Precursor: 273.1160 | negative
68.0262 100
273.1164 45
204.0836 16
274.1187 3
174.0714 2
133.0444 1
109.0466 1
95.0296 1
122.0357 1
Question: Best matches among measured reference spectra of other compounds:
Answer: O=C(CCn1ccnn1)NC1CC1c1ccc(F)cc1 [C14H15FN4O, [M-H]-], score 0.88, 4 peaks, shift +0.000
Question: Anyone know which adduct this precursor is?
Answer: [M-H]-
Question: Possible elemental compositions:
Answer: C6H17ClF2N8 (0.0 ppm), C14H15FN4O (+1.0 ppm), C10H20F2O6 (+1.8 ppm), C13H20ClFN2O (-5.6 ppm); 22 CHNOPSFCl formulas within 10 ppm
Question: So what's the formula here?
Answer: C14H15FN4O
Question: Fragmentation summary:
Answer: 204.0836 C12H11FNO-; 68.0262 C2H2N3-
Question: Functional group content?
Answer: amide, benzene ring, aryl fluoride
Question: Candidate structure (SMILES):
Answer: O=C(CCn1ccnn1)NC1CC1c1cccc(F)c1
Question: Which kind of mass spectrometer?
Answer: Bruker timsTOF Pro 2
Question: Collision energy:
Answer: 20/40/60 eV combined
Question: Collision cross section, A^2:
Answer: 166.8
